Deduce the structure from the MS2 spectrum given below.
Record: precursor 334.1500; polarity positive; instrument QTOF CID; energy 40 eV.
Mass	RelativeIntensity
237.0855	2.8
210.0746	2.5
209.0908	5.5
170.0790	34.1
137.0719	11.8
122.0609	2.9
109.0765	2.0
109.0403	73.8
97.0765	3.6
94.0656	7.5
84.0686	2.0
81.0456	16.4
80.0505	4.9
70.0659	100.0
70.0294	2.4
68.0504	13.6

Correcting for [M+H]+, the parent compound comes out at 334.1500 - 1.0073 = 333.1427 Da.
Against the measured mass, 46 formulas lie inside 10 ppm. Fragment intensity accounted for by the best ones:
C10H20ClN9O2 -0.4 ppm, 100%
C15H19N5O4 -2.9 ppm, 100%
C13H18F3N5O2 +4.4 ppm, 100%
C11H23N7OS2 +6.5 ppm, 100%
The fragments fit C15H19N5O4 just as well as C13H18F3N5O2, but the true formula is C13H18F3N5O2 (+4.4 ppm, RDBE 6).
Major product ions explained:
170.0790 C6H11F3NO+, loss of C7H8N4O
70.0659 C4H8N+, loss of C9H11F3N4O2; pyrrolinium (proline/pyrrolidine immonium)
68.0504 C4H6N+, loss of C9H13F3N4O2
Bond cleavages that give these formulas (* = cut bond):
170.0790 *N1CCOC(C(F)(F)F)C1C
70.0659 *C1CCNC1
68.0504 *C1CCNC1
Best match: CC1C(C(F)(F)F)OCCN1C(=O)c1cn(C2CCNC2)nn1 [C13H18F3N5O2]
